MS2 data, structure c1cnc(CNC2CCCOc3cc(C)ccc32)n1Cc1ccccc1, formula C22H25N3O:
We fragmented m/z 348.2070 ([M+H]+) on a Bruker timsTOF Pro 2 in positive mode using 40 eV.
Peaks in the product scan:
Mz 91.055 Int 60 C7H7+; Mz 105.070 Int 31 C8H9+; Mz 121.065 Int 6 C8H9O+; Mz 133.065 Int 4 C9H9O+; Mz 133.102 Int 16 C10H13+; Mz 146.073 Int 14 C8H8N3+; Mz 161.097 Int 100 C11H13O+; Mz 171.092 Int 29 C11H11N2+
